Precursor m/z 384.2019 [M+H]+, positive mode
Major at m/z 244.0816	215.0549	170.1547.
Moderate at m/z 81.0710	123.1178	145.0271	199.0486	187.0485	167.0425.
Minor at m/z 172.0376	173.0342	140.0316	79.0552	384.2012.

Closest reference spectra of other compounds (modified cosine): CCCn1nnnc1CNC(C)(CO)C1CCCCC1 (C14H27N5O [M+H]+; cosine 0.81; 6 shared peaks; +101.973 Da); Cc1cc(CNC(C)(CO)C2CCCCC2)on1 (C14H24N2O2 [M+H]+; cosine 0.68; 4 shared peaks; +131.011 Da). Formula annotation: C18H24F3N5O. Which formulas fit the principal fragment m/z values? 244.0816 C9H9F3N5+, 215.0549 C8H6F3N4+, 170.1547 C10H20NO+. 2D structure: CC(CO)(NCc1nnnn1-c1ccc(C(F)(F)F)cc1)C1CCCCC1. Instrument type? Bruker timsTOF Pro 2. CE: stepped 20/40/60 eV. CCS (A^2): 196.1.
